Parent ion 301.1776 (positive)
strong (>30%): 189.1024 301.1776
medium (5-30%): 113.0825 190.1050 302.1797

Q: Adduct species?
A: [M+H]+
Q: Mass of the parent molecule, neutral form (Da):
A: 300.1699
Q: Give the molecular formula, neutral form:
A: C15H20N6O
Q: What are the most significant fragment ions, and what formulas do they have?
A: 189.1024 C11H13N2O+; 113.0825 C4H9N4+
Q: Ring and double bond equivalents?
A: 9
Q: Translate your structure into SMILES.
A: CCn1cnnc1NC(=O)C1CN(c2ccccn2)CC1C
Q: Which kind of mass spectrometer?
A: Bruker timsTOF Pro 2
Q: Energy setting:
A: 20 eV
Q: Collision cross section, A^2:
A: 174.7
